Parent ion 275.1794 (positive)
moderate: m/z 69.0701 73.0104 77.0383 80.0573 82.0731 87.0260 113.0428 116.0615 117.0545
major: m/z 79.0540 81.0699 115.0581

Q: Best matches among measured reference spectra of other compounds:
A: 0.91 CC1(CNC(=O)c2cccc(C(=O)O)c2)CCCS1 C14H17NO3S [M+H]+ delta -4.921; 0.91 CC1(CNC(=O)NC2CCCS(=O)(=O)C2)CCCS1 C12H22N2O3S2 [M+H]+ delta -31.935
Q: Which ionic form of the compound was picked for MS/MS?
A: [M+H]+
Q: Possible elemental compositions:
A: C13H23F5 (+0.5 ppm), C11H20F2N6 (+1.4 ppm), C13H26N2O2S (+2.3 ppm); 9 CHNOPSFCl formulas within 10 ppm
Q: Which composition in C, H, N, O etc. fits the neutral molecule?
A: C13H26N2O2S
Q: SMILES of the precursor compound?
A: COCC(NC(=O)NCC1(C)CCCS1)C(C)C
Q: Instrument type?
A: Bruker timsTOF Pro 2
Q: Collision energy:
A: 60 eV
Q: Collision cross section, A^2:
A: 163.4
